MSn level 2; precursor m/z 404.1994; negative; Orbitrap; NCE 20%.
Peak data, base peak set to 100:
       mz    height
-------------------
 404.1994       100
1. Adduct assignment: [M-H]-
2. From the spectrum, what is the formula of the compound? C21H28FN3O4
